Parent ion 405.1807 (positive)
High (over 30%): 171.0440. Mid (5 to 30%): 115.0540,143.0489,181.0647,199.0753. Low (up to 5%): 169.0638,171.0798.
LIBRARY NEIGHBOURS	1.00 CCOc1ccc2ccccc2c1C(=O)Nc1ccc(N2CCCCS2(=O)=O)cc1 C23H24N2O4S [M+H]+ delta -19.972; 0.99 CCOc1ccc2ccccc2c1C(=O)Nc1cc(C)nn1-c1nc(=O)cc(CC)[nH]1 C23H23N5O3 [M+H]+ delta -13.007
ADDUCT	[M+H]+
NEUTRAL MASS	404.1736
CANDIDATE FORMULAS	C16H25F5N2O4 (-0.1 ppm), C24H24N2O4 (-0.5 ppm), C18H29ClF4O3 (-1.8 ppm), C9H22F6N8O3 (+3.8 ppm), C20H31F2O2PS (-4.0 ppm); 66 CHNOPSFCl formulas within 5 ppm
FORMULA	C24H24N2O4
FRAGMENTS	199.0753 C13H11O2+, 181.0647 C13H9O+, 171.0440 C11H7O2+, 143.0489 C10H7O+, 115.0540 C9H7+
SMILES	C1CC(=O)N(c2ccc(NC(=O)c3c(OCC)ccc4ccccc34)cc2OC)C1
INSTRUMENT	Orbitrap ID-X
COLLISION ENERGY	60% (normalized)
